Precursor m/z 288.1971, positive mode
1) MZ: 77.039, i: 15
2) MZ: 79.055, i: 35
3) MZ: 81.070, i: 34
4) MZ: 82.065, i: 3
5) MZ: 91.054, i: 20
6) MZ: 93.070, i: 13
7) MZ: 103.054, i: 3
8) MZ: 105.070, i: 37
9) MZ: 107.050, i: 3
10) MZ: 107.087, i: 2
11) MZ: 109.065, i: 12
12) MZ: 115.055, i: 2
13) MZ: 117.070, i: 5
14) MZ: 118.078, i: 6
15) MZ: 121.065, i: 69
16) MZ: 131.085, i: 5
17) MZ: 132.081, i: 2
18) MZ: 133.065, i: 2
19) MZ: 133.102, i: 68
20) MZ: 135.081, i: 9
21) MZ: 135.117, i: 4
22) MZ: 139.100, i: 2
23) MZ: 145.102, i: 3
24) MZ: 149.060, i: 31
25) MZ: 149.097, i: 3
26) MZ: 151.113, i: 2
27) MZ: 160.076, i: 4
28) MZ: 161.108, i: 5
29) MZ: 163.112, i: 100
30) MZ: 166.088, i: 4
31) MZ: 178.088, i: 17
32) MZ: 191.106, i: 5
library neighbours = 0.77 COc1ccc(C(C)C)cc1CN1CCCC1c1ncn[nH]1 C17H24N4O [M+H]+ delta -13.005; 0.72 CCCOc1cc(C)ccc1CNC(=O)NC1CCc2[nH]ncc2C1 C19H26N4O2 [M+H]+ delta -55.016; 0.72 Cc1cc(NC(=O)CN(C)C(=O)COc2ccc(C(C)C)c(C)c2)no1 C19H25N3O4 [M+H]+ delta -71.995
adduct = [M+H-H2O]+
formula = C18H27NO3
fragments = 163.112 C11H15O+, 133.102 C10H13+, 121.065 C8H9O+
diagnostic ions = 91.054 = benzyl/tropylium; 77.039 = phenyl
groups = amide, alcohol, benzene ring
smiles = Cc1ccc(C(C)C)cc1OCC(=O)NCCC1(CO)CC1
instrument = Bruker timsTOF Pro 2
collision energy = 40 eV
ccs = 181.4
